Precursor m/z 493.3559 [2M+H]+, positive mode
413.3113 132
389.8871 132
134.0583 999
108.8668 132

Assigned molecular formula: C15H22N2O
Fragment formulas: 134.0583 C8H8NO+
Ring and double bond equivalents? 6
In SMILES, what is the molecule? CNc1ccccc1C(=O)N1CCC(C)CC1C
Instrument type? Bruker timsTOF Pro 2
Which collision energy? 60 eV
CCS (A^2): 215.3
